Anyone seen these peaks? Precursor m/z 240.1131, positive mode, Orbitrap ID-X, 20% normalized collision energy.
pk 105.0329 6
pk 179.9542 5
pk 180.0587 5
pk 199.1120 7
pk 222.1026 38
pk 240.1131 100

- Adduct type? [M+H-H2O]+
- What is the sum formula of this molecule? C14H15N3O2
- What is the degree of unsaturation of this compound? 9
- Identify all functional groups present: amide, benzene ring, pyrazole
- Which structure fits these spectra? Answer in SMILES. O=C(Nc1cc(C2CCCO2)n[nH]1)c1ccccc1
